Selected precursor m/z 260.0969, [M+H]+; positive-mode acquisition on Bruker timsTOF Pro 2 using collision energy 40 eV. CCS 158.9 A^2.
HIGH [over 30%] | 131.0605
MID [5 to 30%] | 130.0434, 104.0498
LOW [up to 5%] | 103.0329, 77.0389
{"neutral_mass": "259.0892", "precursor_ion": "C12H14N5S+", "fragments": "131.0605 C8H7N2+, 130.0434 C4H8N3S+", "diagnostic_ions": "77.0389 = phenyl", "formula": "C12H13N5S", "rdbe": "9", "groups": "aniline nitrogen; benzene ring; imidazole", "smiles": "CCc1nsc(NCc2ccc3[nH]cnc3c2)n1"}
